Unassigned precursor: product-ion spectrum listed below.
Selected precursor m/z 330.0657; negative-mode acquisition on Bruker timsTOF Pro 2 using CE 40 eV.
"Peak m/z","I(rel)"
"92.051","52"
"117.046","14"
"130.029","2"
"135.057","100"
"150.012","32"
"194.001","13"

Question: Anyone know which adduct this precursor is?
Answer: [M-H]-
Question: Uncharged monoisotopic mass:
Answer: 331.0724
Question: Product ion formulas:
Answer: 194.001 C9H5ClNO2-, 150.012 C8H5ClN-, 135.057 C7H7N2O-, 117.046 C7H5N2-, 92.051 C6H6N-
Question: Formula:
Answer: C16H14ClN3O3
Question: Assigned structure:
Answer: NC(=O)c1ccc(NC(=O)CNC(=O)c2cccc(Cl)c2)cc1
